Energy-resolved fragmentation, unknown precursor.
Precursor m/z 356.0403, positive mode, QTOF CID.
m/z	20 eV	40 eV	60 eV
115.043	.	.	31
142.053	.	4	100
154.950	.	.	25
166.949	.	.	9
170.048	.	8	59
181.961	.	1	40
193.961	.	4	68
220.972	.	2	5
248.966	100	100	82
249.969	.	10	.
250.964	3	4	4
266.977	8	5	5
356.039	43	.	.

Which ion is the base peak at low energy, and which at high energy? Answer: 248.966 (C10H6BrN2O+) and 142.053 (C9H6N2+), respectively.
- What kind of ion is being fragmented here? [M+H]+
- Composition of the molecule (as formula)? C17H14BrN3O
- Proposed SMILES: CN(C(=O)c1cn(-c2ccc(Br)cc2)cn1)c1ccccc1
- Chemical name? 1-(4-bromophenyl)-N-methyl-N-phenyl-1H-imidazole-4-carboxamide
